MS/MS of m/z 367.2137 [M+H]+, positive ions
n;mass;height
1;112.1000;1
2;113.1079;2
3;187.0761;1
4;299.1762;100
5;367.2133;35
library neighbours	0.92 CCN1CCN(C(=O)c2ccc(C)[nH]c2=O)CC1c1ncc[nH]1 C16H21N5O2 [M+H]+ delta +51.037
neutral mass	366.2056
formula	C21H26N4O2
smiles	CCc1oc2ccccc2c1CC(=O)N1CCN(CC)C(c2ncc[nH]2)C1
instrument	Bruker timsTOF Pro 2
collision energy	20 eV
ccs	181.3
